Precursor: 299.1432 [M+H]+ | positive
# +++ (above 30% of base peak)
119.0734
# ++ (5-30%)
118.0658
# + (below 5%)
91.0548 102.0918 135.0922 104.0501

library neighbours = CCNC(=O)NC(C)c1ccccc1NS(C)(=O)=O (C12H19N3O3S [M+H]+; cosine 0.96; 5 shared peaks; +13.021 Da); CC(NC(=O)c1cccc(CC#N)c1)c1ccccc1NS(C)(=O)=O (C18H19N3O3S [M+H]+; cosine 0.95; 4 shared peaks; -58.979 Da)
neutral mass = 298.1351
formula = C14H22N2O3S
precursor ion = C14H23N2O3S+
fragments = 119.0734 C8H9N+, 118.0658 C8H8N+, 91.0548 C7H7+
smiles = CC(C)CC(=O)NC(C)c1ccccc1NS(C)(=O)=O
instrument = Bruker timsTOF Pro 2
collision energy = 40 eV
ccs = 167.7
